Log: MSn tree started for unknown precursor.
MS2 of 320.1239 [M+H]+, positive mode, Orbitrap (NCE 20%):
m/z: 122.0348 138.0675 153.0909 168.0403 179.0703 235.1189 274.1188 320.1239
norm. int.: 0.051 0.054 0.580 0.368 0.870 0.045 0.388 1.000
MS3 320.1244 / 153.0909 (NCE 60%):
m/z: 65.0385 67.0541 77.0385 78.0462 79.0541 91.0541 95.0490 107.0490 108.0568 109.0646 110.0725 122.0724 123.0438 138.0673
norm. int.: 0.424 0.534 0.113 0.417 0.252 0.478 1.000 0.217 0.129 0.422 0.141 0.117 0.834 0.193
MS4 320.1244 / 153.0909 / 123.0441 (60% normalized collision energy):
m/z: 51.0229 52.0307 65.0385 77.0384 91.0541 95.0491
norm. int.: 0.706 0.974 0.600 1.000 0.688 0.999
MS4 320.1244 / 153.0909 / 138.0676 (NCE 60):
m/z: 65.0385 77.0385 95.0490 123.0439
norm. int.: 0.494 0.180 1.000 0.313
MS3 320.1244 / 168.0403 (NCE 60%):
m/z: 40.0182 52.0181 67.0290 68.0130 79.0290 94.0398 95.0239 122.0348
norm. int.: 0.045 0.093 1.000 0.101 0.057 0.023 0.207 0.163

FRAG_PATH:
C15H18N3O5+, minus C6H5N3O3 gives C9H13O2+, minus C2H6 gives C7H7O2+
C15H18N3O5+, minus C6H5N3O3 gives C9H13O2+, minus CH3 gives C8H10O2+
C15H18N3O5+, minus C9H12O2 gives C6H6N3O3+
formula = C15H17N3O5
smiles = COc1cc(C(=O)Nc2cnn(CC(=O)O)c2)cc(OC)c1C
name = 2-[4-(3,5-dimethoxy-4-methylbenzamido)-1H-pyrazol-1-yl]acetic acid
